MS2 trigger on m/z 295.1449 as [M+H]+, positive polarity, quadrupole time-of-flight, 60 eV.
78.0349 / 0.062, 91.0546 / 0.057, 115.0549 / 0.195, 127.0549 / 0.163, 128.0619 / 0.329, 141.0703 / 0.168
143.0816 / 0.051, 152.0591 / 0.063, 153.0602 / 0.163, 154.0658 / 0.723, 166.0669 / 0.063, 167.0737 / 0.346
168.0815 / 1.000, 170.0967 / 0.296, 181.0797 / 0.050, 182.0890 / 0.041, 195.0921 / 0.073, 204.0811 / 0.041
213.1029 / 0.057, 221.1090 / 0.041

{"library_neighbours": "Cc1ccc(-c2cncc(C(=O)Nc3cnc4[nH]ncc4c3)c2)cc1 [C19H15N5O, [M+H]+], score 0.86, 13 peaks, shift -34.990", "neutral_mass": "294.1368", "formula": "C18H18N2O2", "smiles": "Cc1cccc(-c2cncc(C(=O)NC3C4COCC43)c2)c1"}
